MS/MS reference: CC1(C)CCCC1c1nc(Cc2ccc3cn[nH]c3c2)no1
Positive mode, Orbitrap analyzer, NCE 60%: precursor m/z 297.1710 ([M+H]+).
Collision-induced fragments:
pico 131.0600 intens. 100 [C8H7N2+]
pico 55.0540 intens. 35 [C4H7+]
pico 146.0710 intens. 12
pico 95.0488 intens. 8
pico 158.0709 intens. 7
pico 173.0820 intens. 7 [C9H9N4+]
pico 103.0539 intens. 6
pico 104.0491 intens. 5
pico 174.0660 intens. 4
pico 132.0678 intens. 4 [C8H8N2+]
pico 119.0601 intens. 4 [C7H7N2+]
pico 97.1008 intens. 4 [C7H13+]
